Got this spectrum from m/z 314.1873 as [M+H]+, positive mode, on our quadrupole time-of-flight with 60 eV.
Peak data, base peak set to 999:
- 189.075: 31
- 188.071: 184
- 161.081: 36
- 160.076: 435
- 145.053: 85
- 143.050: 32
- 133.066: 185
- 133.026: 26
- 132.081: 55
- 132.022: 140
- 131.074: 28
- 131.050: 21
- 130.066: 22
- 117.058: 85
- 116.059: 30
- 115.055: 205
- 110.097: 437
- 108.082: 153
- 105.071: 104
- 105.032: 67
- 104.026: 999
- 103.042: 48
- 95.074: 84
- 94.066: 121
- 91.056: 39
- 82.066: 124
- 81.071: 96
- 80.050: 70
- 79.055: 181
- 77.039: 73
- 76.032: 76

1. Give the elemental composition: C18H23N3O2
2. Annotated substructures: amide, tertiary amine, benzene ring, piperidine, pyrrolidine
3. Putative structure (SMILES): c1cc(C(=O)NC23CCCN(CC2)C3)ccc1C(=O)NC1CC1
